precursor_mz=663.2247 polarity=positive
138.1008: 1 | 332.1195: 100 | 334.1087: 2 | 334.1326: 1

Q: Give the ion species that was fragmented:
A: [2M+H]+
Q: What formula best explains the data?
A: C15H17N5O2S
Q: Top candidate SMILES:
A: Cn1cnnc1C1CCCN(S(=O)(=O)c2ccc(C#N)cc2)C1
Q: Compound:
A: 4-{[3-(4-methyl-4H-1,2,4-triazol-3-yl)piperidin-1-yl]sulfonyl}benzonitrile
Q: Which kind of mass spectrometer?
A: Bruker timsTOF Pro 2
Q: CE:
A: 20/40/60 eV combined
Q: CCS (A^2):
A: 248.1
